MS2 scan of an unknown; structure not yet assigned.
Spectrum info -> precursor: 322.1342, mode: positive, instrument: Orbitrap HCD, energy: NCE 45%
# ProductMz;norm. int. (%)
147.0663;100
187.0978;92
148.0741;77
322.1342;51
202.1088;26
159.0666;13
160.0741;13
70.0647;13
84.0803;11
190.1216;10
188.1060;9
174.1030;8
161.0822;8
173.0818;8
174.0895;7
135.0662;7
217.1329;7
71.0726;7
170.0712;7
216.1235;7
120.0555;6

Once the [M+H]+ adduct is accounted for, M = 322.1342 - 1.0073 = 321.1269 Da.
Candidates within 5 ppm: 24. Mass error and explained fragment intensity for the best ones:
C9H14F3N9O -1.3 ppm, 95%
C14H16F5N3 +1.5 ppm, 49%
C11H17F6N3O -2.0 ppm, 49%
C12H13F2N9 +2.3 ppm, 97%
C14H19N5O2S +3.0 ppm, 100%
C14H19N5O2S explains the most fragment signal, so it is taken as the formula (+3.0 ppm, 8 rings plus double bonds).
Fragment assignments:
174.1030 C10H12N3+, loss of C4H8N2O2S
84.0803 C5H10N+, loss of C9H10N4O2S
71.0726 C4H9N+, loss of C10H11N4O2S
70.0647 C4H8N+, loss of C10H12N4O2S
Everything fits Cc1nnsc1C(=O)N1CCN(Cc2c(C)noc2C)CC1, a C14H19N5O2S molecule.
